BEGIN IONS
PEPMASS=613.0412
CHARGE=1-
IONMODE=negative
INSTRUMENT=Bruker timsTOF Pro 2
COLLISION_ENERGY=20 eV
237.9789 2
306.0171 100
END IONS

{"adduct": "[2M-H]-", "formula": "C10H8F3N3O3S", "precursor_ion": "C20H15F6N6O6S2-"}
